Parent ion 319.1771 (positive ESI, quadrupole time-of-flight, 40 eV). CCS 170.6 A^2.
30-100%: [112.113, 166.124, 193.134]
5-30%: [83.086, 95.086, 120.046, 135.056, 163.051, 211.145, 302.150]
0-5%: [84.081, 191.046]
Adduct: [M+H]+
Neutral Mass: 318.1692
Precursor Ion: C16H23N4O3+
Formula: C16H22N4O3
Rdbe: 8
Groups: amide; primary amine; piperidine; furan
Smiles: CC1CCCN(C(=O)CCc2nc(-c3ccoc3)no2)C1CN
